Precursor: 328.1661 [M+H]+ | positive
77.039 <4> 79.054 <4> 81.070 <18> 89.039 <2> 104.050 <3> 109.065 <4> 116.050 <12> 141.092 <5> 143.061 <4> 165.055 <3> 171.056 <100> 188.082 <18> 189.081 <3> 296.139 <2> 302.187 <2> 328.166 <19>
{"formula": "C18H21N3O3", "fragments": "188.082 C10H10N3O+; 171.056 C10H7N2O+; 143.061 C9H7N2+; 141.092 C8H13O2+; 81.070 C6H9+", "groups": "ester, amide, methoxy, benzene ring, imidazole", "smiles": "c1nc(C(=O)NC2CCC(C(=O)OC)CC2)cn1-c1ccccc1", "name": "methyl 4-(1-phenyl-1H-imidazole-4-amido)cyclohexane-1-carboxylate", "instrument": "Bruker timsTOF Pro 2", "collision_energy": "20/40/60 eV combined", "ccs": "191.4"}
